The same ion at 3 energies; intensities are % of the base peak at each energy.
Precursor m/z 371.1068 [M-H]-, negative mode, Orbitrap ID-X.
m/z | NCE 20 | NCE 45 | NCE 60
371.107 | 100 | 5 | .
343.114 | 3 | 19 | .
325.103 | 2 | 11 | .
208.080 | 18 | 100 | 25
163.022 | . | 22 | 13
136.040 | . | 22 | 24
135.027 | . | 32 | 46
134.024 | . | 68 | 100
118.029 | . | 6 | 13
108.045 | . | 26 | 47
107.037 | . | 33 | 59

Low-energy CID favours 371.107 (C19H19N2O4S-), whereas high-energy CID favours 134.024 (C7H4NO2-).
{"fragments": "325.103 C18H17N2O2S-, 208.080 C11H14NOS-, 163.022 C9H7OS-, 136.040 C7H6NO2-, 135.027 C8H7S-, 134.024 C7H4NO2-, 118.029 C7H4NO-, 108.045 C6H6NO-", "formula": "C19H20N2O4S", "name": "N5-(2H-1,3-BENZODIOXOL-5-YL)-N2,N2-DIMETHYL-4,5,6,7-TETRAHYDRO-1-BENZOTHIOPHENE-2,5-DICARBOXAMIDE", "smiles": "CN(C)C(=O)c1cc2c(s1)CCC(C(=O)Nc1ccc3c(c1)OCO3)C2"}
